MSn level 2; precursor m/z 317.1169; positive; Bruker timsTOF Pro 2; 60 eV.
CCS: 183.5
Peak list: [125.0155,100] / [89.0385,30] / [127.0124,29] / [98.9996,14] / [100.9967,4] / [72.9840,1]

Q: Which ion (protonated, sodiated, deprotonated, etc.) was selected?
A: [M+H]+
Q: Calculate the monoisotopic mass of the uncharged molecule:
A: 316.1091
Q: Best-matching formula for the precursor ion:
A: C16H18ClN4O+
Q: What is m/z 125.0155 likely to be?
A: C7H6Cl+
Q: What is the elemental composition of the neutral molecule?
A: C16H17ClN4O
Q: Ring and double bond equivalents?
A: 10
Q: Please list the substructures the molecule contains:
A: amide, benzene ring, aryl chloride
Q: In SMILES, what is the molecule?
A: O=C(Nc1ncn(Cc2ccc(Cl)cc2)n1)C1CC1C1CC1
Q: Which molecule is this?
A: N-{1-[(4-chlorophenyl)methyl]-1H-1,2,4-triazol-3-yl}-[1,1'-bi(cyclopropane)]-2-carboxamide
